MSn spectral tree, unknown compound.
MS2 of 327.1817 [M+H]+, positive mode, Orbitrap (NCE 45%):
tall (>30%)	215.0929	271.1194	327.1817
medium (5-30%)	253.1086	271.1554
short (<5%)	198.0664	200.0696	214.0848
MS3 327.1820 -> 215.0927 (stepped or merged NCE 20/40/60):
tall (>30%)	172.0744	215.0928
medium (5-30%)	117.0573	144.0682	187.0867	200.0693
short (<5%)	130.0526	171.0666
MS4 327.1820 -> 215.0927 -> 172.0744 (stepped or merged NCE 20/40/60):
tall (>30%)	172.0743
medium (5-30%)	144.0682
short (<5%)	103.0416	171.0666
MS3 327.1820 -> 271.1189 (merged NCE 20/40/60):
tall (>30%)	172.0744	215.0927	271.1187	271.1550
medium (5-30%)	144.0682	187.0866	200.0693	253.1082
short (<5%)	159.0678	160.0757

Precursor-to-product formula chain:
C18H23N4O2+ -(C7H12O)-> C11H11N4O+
C18H23N4O2+ -(C4H8)-> C14H15N4O2+
Formula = C18H22N4O2
Name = N-(1-isobutyl-6-methoxy-1H-pyrazolo[3,4-b]quinolin-3-yl)propanamide
Smiles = CCC(=O)Nc1nn(CC(C)C)c2nc3ccc(OC)cc3cc12
